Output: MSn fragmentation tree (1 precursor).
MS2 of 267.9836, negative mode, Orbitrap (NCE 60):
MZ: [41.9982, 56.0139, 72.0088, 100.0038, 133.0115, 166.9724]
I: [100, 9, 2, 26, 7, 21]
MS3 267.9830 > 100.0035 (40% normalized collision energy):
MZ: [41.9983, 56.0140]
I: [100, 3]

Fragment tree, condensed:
C11H7ClNO3S- -(C8H5ClS)-> C3H2NO3-
Adduct: [M-H]-
Formula: C11H8ClNO3S
Smiles: O=C(O)CNC(=O)c1sc2ccccc2c1Cl
